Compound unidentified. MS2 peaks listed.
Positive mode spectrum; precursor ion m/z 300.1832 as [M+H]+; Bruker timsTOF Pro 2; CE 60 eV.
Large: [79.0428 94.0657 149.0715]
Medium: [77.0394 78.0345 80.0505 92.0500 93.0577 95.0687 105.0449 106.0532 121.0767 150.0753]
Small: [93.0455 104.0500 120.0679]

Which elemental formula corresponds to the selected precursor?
C16H22N5O+
Which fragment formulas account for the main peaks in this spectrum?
149.0715 C8H9N2O+; 94.0657 C6H8N+; 79.0428 C5H5N+
Looking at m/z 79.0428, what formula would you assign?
C5H5N+
What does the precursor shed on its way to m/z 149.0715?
C8H13N3
What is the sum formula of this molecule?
C16H21N5O
What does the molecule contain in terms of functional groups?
amide, aniline nitrogen, pyridine, pyrrolidine, imidazole
Write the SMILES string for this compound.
CN(C)c1ccc(C(=O)N2CCC(c3nccn3C)C2)cn1
